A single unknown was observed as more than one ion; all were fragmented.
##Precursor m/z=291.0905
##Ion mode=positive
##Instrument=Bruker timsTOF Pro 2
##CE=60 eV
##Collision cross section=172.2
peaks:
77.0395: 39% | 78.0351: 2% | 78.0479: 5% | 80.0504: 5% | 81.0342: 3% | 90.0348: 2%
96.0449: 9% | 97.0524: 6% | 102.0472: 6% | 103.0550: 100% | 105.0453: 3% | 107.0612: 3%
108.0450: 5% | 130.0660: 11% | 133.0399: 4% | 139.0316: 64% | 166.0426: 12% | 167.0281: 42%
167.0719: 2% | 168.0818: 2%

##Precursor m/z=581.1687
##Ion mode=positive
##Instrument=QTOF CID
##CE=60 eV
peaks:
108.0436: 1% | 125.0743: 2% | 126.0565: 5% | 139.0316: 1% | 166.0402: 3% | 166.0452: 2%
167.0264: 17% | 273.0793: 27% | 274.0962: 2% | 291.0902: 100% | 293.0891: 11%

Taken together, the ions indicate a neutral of 290.0832 from 291.0905 as [M+H]+; 290.0807 from 581.1687 as [2M+H]+.
Question: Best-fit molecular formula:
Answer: C15H15ClN2O2
Question: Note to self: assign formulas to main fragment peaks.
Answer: from the [M+H]+ precursor, 167.0281 C9H8ClO+; 166.0426 C9H9ClN+; 139.0316 C8H8Cl+; 103.0550 C8H7+; 77.0395 C6H5+
Question: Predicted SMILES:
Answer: Cc1cc(Cl)c(C(=O)Nc2c[nH]c(=O)c(C)c2)cc1C
Question: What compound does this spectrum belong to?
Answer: 2-chloro-4,5-dimethyl-N-(5-methyl-6-oxo-1,6-dihydropyridin-3-yl)benzamide
